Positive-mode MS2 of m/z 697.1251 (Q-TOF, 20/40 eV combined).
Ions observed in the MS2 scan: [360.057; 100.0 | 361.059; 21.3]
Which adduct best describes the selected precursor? [2M+Na]+. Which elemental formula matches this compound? C15H10F3N3O3.
